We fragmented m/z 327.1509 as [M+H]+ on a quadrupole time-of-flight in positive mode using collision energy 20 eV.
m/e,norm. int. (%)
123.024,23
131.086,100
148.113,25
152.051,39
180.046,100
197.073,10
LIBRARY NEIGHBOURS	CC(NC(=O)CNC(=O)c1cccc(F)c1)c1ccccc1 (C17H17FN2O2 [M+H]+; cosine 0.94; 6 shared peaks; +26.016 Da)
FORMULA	C19H19FN2O2
PRECURSOR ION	C19H20FN2O2+
FRAGMENTS	197.073 C9H10FN2O2+, 180.046 C9H7FNO2+, 152.051 C8H7FNO+, 131.086 C10H11+, 123.024 C7H4FO+
GROUPS	amide, benzene ring, aryl fluoride
SMILES	CC1(NC(=O)CNC(=O)c2cccc(F)c2)Cc2ccccc2C1
